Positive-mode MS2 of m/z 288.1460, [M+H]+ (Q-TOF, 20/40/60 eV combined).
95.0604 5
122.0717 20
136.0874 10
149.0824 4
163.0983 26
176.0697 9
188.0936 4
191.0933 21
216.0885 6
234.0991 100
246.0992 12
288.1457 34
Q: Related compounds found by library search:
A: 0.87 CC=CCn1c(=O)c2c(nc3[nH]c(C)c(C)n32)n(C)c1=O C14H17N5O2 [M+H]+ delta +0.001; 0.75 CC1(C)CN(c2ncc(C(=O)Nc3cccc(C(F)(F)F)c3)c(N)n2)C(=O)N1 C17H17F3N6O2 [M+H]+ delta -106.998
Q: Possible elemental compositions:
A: C14H17N5O2 (+1.7 ppm), C10H22FNO7 (+2.4 ppm), C11H21ClF3N3 (+3.9 ppm), C12H22N3O3P (-4.0 ppm); 18 CHNOPSFCl formulas within 10 ppm
Q: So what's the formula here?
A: C14H17N5O2
Q: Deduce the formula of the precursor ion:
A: C14H18N5O2+
Q: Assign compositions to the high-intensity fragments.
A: 246.0992 C11H12N5O2+, 234.0991 C10H12N5O2+, 216.0885 C10H10N5O+
Q: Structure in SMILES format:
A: CC=CCn1c(=O)c2c(nc3n(C)c(C)cn23)n(C)c1=O
